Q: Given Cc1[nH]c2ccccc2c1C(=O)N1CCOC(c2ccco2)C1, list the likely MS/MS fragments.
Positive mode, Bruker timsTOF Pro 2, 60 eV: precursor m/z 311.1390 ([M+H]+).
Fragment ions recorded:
strong (>30%): 103.055 130.066 158.061
medium (5-30%): 77.040 128.050 180.081
weak (<5%): 80.051 89.039 95.013 102.046 104.050 117.058 129.070 144.082 167.073 168.081
CCS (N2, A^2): 169.7
